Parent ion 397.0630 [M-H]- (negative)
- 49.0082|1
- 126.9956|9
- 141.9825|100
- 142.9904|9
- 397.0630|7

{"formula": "C17H19ClN2O5S", "fragments": "126.9956 C6H4ClO-", "smiles": "COCC(C)Oc1ccc(Cl)cc1S(=O)(=O)NC(=O)c1ccnc(C)c1", "instrument": "Orbitrap ID-X, MSn scans merged into one pseudo-MS2", "collision_energy": "merged NCE 20/40/45/60"}
